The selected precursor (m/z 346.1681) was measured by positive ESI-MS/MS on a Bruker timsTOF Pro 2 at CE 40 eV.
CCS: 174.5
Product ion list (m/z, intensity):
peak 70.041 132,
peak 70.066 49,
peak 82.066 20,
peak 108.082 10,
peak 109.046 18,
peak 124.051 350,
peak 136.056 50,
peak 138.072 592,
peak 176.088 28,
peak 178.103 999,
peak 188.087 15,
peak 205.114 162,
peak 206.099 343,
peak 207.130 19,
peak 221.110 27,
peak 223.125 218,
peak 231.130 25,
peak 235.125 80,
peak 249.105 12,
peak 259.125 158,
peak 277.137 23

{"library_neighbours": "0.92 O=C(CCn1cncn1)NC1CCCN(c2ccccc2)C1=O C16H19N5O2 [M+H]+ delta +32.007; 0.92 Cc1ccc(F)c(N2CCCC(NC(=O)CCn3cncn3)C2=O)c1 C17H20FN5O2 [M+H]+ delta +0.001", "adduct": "[M+H]+", "formula": "C17H20FN5O2", "smiles": "Cc1cc(F)ccc1N1CCCC(NC(=O)CCn2cncn2)C1=O", "name": "N-[1-(4-fluoro-2-methylphenyl)-2-oxopiperidin-3-yl]-3-(1H-1,2,4-triazol-1-yl)propanamide"}
